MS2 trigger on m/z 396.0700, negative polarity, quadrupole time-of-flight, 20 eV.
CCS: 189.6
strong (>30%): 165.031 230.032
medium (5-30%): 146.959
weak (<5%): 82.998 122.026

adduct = [M-H]-
formula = C16H19N3O5S2
fragments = 230.032 C9H12NO2S2-; 165.031 C7H5N2O3-; 146.959 C4H3O2S2-
smiles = NC(=O)c1ccc(CNC(=O)c2sccc2S(=O)(=O)N2CCCCC2)o1
